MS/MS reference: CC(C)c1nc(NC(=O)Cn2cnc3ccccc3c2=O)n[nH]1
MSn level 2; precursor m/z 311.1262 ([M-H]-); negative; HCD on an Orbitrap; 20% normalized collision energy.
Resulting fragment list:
[
145.0402:2 = C8H5N2O-
151.0617:13
311.1251:100 = C15H15N6O2-
]
